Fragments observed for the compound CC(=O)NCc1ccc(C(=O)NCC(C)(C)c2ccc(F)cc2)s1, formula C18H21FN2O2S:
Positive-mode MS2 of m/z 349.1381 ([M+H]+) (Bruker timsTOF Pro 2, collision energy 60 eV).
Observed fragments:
msms = {
    109.0455: (100, "C7H6F+"),
    97.0111: (27, "C5H5S+"),
    112.0222: 21,
    96.0034: 17,
    110.9906: 16,
    137.0772: (12, "C9H10F+"),
    123.9987: 11,
    140.0174: 8,
    83.0293: 8,
    126.0381: 8,
    85.0109: (5, "C4H5S+"),
    103.0548: 4,
    128.0170: (3, "C5H6NOS+"),
    78.0342: (3, "C5H4N+"),
    123.0609: (3, "C8H8F+"),
    94.9955: (2, "C5H3S+")
}
